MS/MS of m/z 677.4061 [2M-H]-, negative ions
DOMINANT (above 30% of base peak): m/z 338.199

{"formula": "C19H25N5O", "instrument": "Bruker timsTOF Pro 2", "collision_energy": "40 eV", "ccs": "272.7"}
